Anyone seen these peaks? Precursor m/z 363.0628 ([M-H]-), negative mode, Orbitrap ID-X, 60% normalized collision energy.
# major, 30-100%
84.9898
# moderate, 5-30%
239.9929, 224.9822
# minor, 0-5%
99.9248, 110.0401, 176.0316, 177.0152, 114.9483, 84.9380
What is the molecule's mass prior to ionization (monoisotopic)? 364.0705. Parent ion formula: C14H14F3N2O4S-. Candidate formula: C14H15F3N2O4S. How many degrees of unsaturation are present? 7. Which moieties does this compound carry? alcohol; sulfonamide; benzene ring; trifluoromethyl. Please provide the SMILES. Cn1cccc1C(O)CNS(=O)(=O)c1ccc(OC(F)(F)F)cc1.
